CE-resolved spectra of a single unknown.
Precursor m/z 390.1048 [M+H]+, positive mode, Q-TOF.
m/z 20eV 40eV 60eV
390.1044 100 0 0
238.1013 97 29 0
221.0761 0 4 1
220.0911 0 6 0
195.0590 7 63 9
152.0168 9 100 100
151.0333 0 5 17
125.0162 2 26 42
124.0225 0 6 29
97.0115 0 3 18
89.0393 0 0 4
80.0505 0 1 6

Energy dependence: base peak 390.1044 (C19H21ClN3O2S+) at low CE -> 152.0168 (C7H6NOS+) at high CE.
What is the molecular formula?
C19H20ClN3O2S
SMILES:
O=C(Cc1ccccc1Cl)N1CCN(C(=O)c2csc(C3CC3)n2)CC1
